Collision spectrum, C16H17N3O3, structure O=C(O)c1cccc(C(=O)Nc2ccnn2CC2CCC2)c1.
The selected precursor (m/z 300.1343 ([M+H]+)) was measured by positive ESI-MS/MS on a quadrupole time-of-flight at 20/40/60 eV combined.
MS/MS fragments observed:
65.040 [2]  93.034 [2]  110.036 [3]  121.029 [18]  149.024 [38]  168.056 [2]  214.062 [100]  232.073 [96]  300.135 [13]
CCS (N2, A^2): 174.9
